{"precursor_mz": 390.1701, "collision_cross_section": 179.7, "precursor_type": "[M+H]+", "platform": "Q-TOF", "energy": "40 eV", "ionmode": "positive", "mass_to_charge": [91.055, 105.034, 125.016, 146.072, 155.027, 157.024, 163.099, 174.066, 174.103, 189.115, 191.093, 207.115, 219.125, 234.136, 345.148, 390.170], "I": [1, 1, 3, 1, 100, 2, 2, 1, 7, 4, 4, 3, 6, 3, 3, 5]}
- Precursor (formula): C19H25ClN5O2+
- Informative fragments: 125.016 = chlorobenzyl
- Anyone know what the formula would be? C19H24ClN5O2
- Sum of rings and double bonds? 10
- In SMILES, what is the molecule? COc1cc(CNC2CCN(c3nc(C(N)=O)nc(C)c3C)C2)ccc1Cl
